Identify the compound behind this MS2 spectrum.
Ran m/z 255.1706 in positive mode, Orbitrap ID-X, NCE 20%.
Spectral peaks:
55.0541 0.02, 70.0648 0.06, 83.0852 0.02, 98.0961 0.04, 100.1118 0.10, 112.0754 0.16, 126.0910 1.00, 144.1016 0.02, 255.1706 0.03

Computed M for [M+H]+: 255.1706 - 1.0073 = 254.1633
4 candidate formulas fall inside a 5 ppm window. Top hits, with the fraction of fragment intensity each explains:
C13H22N2O3 +1.1 ppm, 100%
C11H24F2N2S +2.0 ppm, 16%
C10H23FN2O4 -3.4 ppm, 7%
C8H23ClN6O +4.5 ppm, 7%
The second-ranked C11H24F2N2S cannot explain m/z 126.0910, whereas C13H22N2O3 assigns it as C7H12NO+.
Note: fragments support C13H22N2O3 best. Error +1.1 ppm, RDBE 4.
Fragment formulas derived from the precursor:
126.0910 C7H12NO+, loss of C6H11NO2
112.0754 C6H10NO+, loss of C7H13NO2
100.1118 C6H14N+, loss of C7H9NO3
98.0961 C6H12N+, loss of C7H11NO3
70.0648 C4H8N+, loss of C9H15NO3
The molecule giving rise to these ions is CC1CCCCN1C(=O)N(CCC(=O)O)C1CC1 (C13H22N2O3).
